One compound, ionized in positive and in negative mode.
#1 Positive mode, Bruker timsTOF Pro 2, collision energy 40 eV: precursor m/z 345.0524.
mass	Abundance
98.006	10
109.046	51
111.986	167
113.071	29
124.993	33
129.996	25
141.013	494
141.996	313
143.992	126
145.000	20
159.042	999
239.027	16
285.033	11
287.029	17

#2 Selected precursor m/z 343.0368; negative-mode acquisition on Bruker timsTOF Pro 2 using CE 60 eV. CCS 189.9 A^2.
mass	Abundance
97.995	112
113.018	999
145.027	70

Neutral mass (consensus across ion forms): 344.0451 from 345.0524 as [M+H]+; 344.0441 from 343.0368 as [M-H]-
1. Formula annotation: C14H11F3N2O3S
2. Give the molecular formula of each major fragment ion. from the [M-H]- precursor, 145.027 C7H4F3-; 113.018 C4H5N2S-
3. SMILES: O=C(Cc1ccccc1C(F)(F)F)NCc1nc(C(=O)O)cs1
